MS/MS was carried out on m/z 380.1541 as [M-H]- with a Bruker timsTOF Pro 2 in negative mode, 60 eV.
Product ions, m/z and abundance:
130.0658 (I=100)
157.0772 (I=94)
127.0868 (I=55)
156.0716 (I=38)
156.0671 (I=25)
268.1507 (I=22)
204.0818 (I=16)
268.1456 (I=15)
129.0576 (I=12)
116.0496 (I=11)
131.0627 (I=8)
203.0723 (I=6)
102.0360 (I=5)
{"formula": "C22H24ClN3O", "smiles": "CN1CCCC1C(=O)NCC(c1ccccc1Cl)c1c[nH]c2ccccc12", "name": "(2S)-N-[2-(2-chlorophenyl)-2-(1H-indol-3-yl)ethyl]-1-methylpyrrolidine-2-carboxamide"}
